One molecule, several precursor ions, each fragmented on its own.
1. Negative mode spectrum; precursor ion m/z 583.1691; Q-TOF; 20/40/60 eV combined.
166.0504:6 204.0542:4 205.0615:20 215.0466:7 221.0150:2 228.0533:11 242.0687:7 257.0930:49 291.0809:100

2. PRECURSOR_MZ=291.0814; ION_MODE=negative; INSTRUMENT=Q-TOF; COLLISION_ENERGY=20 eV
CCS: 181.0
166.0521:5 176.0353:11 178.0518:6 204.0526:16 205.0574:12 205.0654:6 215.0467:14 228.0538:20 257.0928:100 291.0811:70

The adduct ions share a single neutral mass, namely 292.0882 from 583.1691 as [2M-H]-; 292.0887 from 291.0814 as [M-H]-.
Question: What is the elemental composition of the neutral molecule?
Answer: C14H16N2O3S
Question: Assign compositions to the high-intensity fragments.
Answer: from the [M-H]- precursor, 178.0518 C9H8NO3-; 166.0521 C8H8NO3-
Question: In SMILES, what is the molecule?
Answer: CCc1cnc(CN(C)C(=O)c2cc(O)cc(O)c2)s1
